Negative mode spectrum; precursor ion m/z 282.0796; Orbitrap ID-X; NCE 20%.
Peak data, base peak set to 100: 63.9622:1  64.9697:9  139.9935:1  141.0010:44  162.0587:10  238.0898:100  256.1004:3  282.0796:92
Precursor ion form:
[M-H]-
Q: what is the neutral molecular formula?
C13H17NO4S
Which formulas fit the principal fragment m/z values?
238.0898 C12H16NO2S-; 162.0587 C6H12NO2S-; 141.0010 C6H5O2S-
Neutral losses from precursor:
CO2 (carbon dioxide) to 238.0898
Resolved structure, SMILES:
CC1CCN(S(=O)(=O)c2ccc(C(=O)O)cc2)CC1
Common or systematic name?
4-[(4-methylpiperidin-1-yl)sulfonyl]benzoic acid
